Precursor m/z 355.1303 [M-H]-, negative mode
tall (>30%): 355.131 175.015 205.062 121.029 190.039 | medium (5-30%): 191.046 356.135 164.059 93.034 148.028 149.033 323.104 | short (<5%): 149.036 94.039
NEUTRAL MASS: 356.1372
FORMULA: C19H20N2O5
GROUPS: amide, methoxy, benzene ring
SMILES: COc1ccc(NC(C)=O)cc1NC(=O)Cc1ccc2c(c1)OCCO2
INSTRUMENT: Bruker timsTOF Pro 2
COLLISION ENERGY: 20/40/60 eV combined
CCS: 192.1
